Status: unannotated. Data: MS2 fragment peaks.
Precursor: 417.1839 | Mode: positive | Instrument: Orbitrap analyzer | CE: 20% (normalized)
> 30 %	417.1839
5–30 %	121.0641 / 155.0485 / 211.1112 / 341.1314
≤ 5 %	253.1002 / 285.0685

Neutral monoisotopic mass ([M+H]+): 417.1839 - 1.0073 = 416.1766 Da
formula_candidates=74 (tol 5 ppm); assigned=C22H28N2O4S; error=-0.9 ppm; rdbe=10
Fragment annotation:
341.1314 C19H21N2O2S+, loss of C3H8O2
285.0685 C15H13N2O2S+, loss of C7H16O2
121.0641 C8H9O+, loss of C14H20N2O3S
Pretty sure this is COCCOC(=O)C1=C(C)N=C2SC(C)C(=O)N2C1c1ccc(C(C)(C)C)cc1 - formula checks out as C22H28N2O4S.
